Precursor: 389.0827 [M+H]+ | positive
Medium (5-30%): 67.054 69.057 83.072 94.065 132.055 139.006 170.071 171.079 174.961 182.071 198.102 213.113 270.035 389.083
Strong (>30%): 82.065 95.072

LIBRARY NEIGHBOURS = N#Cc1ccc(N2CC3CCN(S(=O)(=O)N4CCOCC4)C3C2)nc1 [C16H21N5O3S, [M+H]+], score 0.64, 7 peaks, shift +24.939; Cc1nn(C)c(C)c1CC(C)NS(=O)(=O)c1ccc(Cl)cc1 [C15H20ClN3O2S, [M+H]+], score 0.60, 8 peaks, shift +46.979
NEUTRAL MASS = 388.0761
CANDIDATE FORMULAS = C16H10F6N4O (-1.2 ppm), C24H9FN4O (-1.6 ppm), C18H17ClN4O2S (-1.7 ppm), C15H20N2O6S2 (-2.2 ppm), C17H6F2N10 (+2.4 ppm); 99 CHNOPSFCl formulas within 5 ppm
FORMULA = C18H17ClN4O2S
RDBE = 12
SMILES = N#Cc1ccc(N2CC3CCN(S(=O)(=O)c4ccccc4Cl)C3C2)nc1
INSTRUMENT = Orbitrap ID-X
COLLISION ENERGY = NCE 45%
